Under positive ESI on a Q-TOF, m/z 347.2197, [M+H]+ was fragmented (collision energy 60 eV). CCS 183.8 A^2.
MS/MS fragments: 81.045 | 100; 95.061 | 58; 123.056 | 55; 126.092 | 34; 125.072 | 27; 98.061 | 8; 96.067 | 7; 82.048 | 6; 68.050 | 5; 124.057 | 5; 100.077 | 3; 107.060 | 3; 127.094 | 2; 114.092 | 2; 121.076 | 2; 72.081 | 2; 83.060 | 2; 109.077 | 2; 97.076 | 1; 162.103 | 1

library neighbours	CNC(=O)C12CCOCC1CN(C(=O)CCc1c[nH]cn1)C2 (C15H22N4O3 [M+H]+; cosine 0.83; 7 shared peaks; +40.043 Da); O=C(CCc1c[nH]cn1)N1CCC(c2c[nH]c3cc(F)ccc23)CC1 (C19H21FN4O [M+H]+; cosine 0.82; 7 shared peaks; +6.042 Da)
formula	C17H26N6O2
fragments	123.056 C6H7N2O+; 95.061 C5H7N2+; 81.045 C4H5N2+
smiles	CCN1CCOC(CNC(=O)CCc2c[nH]cn2)C1c1ccnn1C
name	N-{[(2S,3S)-4-ethyl-3-(1-methyl-1H-pyrazol-5-yl)morpholin-2-yl]methyl}-3-(1H-imidazol-4-yl)propanamide
